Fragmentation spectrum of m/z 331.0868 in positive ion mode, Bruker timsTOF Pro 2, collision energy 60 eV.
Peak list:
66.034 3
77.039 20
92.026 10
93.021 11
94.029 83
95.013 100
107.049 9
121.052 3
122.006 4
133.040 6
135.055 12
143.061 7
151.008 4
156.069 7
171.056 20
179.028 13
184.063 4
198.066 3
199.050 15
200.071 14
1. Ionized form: [M+H]+
2. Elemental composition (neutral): C15H14N4O3S
3. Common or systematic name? 2-{[5-(furan-2-yl)-4-(4-methoxyphenyl)-4H-1,2,4-triazol-3-yl]sulfanyl}acetamide
4. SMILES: O(C)c1ccc(-n2c(SCC(N)=O)nnc2-c2ccco2)cc1
